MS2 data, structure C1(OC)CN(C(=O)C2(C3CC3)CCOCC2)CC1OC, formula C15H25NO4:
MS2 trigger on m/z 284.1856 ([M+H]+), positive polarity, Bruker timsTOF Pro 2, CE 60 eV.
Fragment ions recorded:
65.039 177
67.054 546
68.050 202
70.029 200
71.050 29
77.039 703
79.054 999
80.049 50
81.070 887
83.049 171
91.054 676
93.070 297
94.065 37
95.086 598
100.040 222
105.070 87
Ion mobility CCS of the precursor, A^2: 163.6
